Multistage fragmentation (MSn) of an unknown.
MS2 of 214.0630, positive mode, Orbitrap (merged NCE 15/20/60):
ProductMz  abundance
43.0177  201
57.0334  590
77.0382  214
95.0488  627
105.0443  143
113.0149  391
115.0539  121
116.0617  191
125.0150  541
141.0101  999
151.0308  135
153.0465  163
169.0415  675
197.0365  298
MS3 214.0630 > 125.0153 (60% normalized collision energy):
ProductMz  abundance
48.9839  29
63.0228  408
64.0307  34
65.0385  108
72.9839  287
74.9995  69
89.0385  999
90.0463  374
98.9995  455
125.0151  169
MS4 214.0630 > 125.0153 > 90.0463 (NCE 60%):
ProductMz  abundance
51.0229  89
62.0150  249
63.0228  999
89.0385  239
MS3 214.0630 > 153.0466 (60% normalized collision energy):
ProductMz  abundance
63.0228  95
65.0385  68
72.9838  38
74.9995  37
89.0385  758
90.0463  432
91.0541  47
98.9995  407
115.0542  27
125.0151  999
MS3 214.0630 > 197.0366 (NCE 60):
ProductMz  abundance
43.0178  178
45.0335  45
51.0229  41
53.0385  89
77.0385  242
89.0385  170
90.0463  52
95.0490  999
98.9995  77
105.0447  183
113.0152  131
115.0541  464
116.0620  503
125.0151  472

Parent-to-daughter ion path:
C10H13ClNO2+ -(C3H7NO2)-> C7H6Cl+ -(Cl)-> C7H6+
C10H13ClNO2+ -(CH3NO2)-> C9H10Cl+
C10H13ClNO2+ -(H3N)-> C10H10ClO2+
{"adduct": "[M+H]+", "formula": "C10H12ClNO2", "smiles": "CCC(N)(C(=O)O)c1cccc(Cl)c1", "name": "2-amino-2-(3-chlorophenyl)butanoic acid"}
